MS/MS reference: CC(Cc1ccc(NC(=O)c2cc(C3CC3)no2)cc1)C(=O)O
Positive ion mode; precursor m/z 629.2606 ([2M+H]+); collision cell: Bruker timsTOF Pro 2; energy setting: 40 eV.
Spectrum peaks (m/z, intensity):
108.046:28[C6H6NO+] 241.098:999[C14H13N2O2+] 269.129:674[C16H17N2O2+] 297.124:356[C17H17N2O3+] 315.134:271[C17H19N2O4+]
